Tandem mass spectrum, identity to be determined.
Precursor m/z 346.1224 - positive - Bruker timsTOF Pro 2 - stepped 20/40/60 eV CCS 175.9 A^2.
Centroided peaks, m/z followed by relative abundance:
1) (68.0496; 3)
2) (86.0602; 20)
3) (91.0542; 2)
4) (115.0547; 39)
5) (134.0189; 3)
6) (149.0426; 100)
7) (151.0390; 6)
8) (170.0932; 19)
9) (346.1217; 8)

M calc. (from [M+H]+): 346.1224 - 1.0073 = 345.1151 Da
Mass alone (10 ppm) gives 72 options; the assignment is C17H19N3O3S, error +1.2 ppm, RDBE 10.
Top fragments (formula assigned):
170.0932 C7H12N3O2+, loss of C10H8OS
149.0426 C9H9S+, loss of C8H11N3O3
115.0547 C9H7+, loss of C8H13N3O3S
86.0602 C4H8NO+, loss of C13H12N2O2S
68.0496 C4H6N+, loss of C13H14N2O3S
Structural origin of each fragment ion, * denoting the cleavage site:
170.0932 *N1CC(O)CC1c1nc(C)no1
149.0426 *C1SCCc2ccccc21
86.0602 *C1CC(O)CN1*
Thus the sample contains (3R,5R)-1-(3,4-dihydro-1H-2-benzothiopyran-1-carbonyl)-5-(3-methyl-1,2,4-oxadiazol-5-yl)pyrrolidin-3-ol (C17H19N3O3S), drawn as Cc1noc(C2CC(O)CN2C(=O)C2SCCc3ccccc32)n1.
